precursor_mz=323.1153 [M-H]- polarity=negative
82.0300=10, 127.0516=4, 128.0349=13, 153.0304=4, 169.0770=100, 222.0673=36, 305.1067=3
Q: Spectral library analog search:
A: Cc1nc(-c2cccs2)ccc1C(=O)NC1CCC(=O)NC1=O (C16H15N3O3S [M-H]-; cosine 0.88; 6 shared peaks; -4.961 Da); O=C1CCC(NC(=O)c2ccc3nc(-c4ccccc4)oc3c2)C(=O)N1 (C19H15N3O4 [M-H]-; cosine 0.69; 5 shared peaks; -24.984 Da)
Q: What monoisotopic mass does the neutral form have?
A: 324.1222
Q: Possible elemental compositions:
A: C17H16N4O3 (+1.0 ppm), C10H16N10OS (-1.1 ppm), C9H20F4N4O2S (-5.3 ppm), C13H22ClFN2O4 (-8.1 ppm); 51 CHNOPSFCl formulas within 10 ppm
Q: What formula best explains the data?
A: C17H16N4O3
Q: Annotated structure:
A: Cc1nc(-c2ccccc2)ncc1C(=O)NC1CCC(=O)NC1=O
Q: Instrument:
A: Bruker timsTOF Pro 2
Q: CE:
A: 40 eV
Q: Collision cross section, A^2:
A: 181.0
